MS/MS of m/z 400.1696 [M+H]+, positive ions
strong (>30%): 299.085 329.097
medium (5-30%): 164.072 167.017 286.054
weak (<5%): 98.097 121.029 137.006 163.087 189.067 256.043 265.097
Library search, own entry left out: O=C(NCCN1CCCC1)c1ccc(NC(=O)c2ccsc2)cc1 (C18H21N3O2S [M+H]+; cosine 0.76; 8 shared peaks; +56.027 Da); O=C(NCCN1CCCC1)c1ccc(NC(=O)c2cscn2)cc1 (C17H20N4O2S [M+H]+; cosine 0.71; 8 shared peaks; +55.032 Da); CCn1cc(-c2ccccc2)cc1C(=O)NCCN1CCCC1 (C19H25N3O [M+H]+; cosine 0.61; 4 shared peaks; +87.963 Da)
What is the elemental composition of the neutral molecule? C21H25N3O3S
Which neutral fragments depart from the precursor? C4H9N (pyrrolidine) to 329.097
Which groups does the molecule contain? amide; tertiary amine; benzene ring; pyrrolidine; thiophene
Assigned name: N-(4-{[2-(pyrrolidin-1-yl)ethyl]carbamoyl}phenyl)-4H,6H,7H-thieno[3,2-c]pyran-2-carboxamide
Assigned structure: O=C(NCCN1CCCC1)c1ccc(NC(=O)c2cc3c(s2)CCOC3)cc1
Instrument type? Bruker timsTOF Pro 2
Energy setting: 40 eV
CCS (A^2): 213.4
